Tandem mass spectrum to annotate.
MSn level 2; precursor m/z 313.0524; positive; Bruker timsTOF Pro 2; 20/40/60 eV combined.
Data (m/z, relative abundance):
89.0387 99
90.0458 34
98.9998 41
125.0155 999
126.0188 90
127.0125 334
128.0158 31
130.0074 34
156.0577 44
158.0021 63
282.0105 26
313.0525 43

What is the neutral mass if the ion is [M+H]+? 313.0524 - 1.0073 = 312.0451 Da.
Candidates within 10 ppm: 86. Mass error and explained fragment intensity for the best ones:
C12H13ClN4O2S +1.1 ppm, 100%
C11H13N4O3PS +1.7 ppm, 100%
C10H12N6O2S2 -3.8 ppm, 100%
Fragment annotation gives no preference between C12H13ClN4O2S and C10H12N6O2S2; C12H13ClN4O2S is the formula (+1.1 ppm, RDBE 8).
Diagnostic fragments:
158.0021 C4H4N3O2S+, loss of C8H10ClN
156.0577 C8H11ClN+, loss of C4H3N3O2S
130.0074 C3H4N3OS+, loss of C9H10ClNO
125.0155 C7H6Cl+, loss of C5H8N4O2S; chlorobenzyl
89.0387 C7H5+, loss of C5H9ClN4O2S
Fragment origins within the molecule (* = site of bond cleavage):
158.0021 *C(=O)CSc1n[nH]c(=O)[nH]1
156.0577 *N(C)Cc1ccc(Cl)cc1
130.0074 *CSc1n[nH]c(=O)[nH]1
125.0155 *Cc1ccc(Cl)cc1
Answer: C12H13ClN4O2S, CN(Cc1ccc(Cl)cc1)C(=O)CSc1n[nH]c(=O)[nH]1
Heads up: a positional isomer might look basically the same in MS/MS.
